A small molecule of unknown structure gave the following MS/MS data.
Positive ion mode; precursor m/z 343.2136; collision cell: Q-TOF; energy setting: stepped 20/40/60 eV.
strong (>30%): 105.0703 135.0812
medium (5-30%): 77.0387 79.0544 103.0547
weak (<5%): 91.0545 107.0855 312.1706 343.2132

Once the [M+H]+ adduct is accounted for, M = 343.2136 - 1.0073 = 342.2063 Da.
Elemental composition C19H26N4O2 (+2.2 ppm, RDBE 9), picked from 33 formulas within 10 ppm.
Observed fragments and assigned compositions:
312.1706 C18H22N3O2+, loss of methylamine (CH5N)
135.0812 C9H11O+, loss of C10H16N4O
107.0855 C8H11+, loss of C11H16N4O2
105.0703 C8H9+, loss of C11H18N4O2
103.0547 C8H7+, loss of C11H20N4O2
79.0544 C6H7+, loss of C13H20N4O2
77.0387 C6H5+, loss of C13H22N4O2; phenyl
Everything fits rac-(5R,6R)-5-{[(2-methoxy-5-methylphenyl)methyl]amino}-1-methyl-6-(1-methyl-1H-pyrazol-5-yl)piperidin-2-one, C19H26N4O2, SMILES c1(OC)ccc(C)cc1CNC1CCC(=O)N(C)C1c1ccnn1C.
